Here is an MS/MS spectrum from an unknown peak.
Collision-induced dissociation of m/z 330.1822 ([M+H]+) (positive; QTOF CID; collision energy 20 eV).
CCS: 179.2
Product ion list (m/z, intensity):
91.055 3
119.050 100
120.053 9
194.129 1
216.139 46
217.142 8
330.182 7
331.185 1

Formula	C18H23N3O3
Rdbe	9
Groups	amide; methoxy; benzene ring
Smiles	COCc1nc(C2CCCCCN2C(=O)c2cccc(C)c2)no1
